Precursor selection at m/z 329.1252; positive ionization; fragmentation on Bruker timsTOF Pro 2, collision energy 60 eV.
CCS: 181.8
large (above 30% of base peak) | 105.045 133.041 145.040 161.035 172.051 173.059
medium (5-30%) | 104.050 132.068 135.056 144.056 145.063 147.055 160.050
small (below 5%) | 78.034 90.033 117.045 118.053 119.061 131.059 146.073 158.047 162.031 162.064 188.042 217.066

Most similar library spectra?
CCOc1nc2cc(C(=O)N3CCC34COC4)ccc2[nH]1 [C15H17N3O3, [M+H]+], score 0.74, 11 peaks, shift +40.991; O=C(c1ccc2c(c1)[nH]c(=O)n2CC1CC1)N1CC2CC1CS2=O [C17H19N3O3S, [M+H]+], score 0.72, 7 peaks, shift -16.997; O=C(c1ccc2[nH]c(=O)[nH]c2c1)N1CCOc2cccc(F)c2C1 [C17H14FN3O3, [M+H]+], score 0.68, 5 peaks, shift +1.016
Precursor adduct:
[M+H-NH3]+
Molecular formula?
C16H19N5O4
Which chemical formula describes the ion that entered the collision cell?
C16H17N4O4+
Annotate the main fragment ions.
172.051 C9H6N3O+, 161.035 C8H5N2O2+, 145.040 C8H5N2O+, 133.041 C7H5N2O+, 105.045 C6H5N2+
Can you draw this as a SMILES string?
NC(=O)C(NC(=O)c1ccc2c(c1)[nH]c(=O)n2C1CCCC1)C(N)=O
Title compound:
2-[(1-cyclopentyl-2-oxo-2,3-dihydro-1H-1,3-benzodiazol-5-yl)formamido]propanediamide
